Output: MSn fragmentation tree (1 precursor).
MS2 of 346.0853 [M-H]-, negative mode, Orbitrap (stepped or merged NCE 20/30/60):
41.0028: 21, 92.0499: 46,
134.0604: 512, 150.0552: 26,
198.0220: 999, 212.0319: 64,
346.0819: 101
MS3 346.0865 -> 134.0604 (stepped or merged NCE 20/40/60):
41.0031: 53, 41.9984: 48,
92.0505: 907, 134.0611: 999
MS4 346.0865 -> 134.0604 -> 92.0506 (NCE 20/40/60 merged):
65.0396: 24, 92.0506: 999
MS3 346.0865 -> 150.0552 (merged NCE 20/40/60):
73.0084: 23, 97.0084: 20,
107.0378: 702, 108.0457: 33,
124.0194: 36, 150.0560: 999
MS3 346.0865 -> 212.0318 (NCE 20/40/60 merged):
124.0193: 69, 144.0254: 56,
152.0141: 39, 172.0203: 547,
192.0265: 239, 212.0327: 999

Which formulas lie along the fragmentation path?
C16H16N3O4S- -(C8H8N2O3S)-> C8H8NO- -(C2H2O)-> C6H6N-
1. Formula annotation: C16H17N3O4S
2. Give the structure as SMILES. CC(=O)Nc1ccc(S(=O)(=O)NNC(=O)c2cccc(C)c2)cc1
